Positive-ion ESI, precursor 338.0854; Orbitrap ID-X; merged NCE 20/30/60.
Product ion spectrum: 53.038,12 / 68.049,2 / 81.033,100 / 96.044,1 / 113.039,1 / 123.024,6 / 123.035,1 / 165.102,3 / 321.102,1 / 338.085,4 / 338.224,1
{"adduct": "[M+H]+", "formula": "C16H16FNO4S", "smiles": "O=C(c1cccc(F)c1)N1CCC(S(=O)(=O)Cc2ccco2)C1"}
